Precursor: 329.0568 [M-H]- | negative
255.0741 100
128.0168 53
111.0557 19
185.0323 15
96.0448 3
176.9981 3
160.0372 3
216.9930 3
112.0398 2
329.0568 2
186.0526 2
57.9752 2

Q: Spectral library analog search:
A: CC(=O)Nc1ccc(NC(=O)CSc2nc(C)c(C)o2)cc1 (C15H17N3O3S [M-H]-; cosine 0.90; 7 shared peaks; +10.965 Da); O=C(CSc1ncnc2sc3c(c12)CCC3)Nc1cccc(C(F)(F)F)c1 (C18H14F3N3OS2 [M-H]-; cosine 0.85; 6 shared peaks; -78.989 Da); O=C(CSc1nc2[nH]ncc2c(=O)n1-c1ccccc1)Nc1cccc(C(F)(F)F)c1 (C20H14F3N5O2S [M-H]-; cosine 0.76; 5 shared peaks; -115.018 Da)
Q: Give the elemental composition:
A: C14H13F3N2O2S
Q: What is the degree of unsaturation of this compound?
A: 8
Q: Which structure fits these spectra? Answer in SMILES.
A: Cc1nc(SCC(=O)Nc2cccc(C(F)(F)F)c2)oc1C
Q: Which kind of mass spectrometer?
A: Orbitrap ID-X
Q: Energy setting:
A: NCE 30
